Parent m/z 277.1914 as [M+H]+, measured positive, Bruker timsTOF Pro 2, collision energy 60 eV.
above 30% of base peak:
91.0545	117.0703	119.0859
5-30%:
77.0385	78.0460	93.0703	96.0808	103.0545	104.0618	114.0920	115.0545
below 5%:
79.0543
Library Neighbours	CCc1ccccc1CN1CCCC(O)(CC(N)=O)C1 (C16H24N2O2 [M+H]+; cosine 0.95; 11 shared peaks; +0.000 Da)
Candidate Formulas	C9H24N8S (-1.2 ppm), C16H24N2O2 (+1.3 ppm), C14H29O3P (-4.7 ppm), C9H21FN8O (+6.8 ppm); 7 CHNOPSFCl formulas within 10 ppm
Formula	C16H24N2O2
Groups	amide; alcohol; tertiary amine; benzene ring; piperidine
Smiles	Cc1ccccc1C(C)NC(=O)CN1CCC(O)CC1
